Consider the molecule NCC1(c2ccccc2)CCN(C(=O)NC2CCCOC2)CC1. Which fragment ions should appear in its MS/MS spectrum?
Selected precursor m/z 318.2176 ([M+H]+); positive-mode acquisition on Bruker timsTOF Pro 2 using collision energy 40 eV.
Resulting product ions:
BIG PEAKS: 129.0702, 174.1281. MID-SIZE PEAKS: 73.0399, 82.0652, 91.0544, 132.0812, 145.1015, 157.1013, 217.1338.
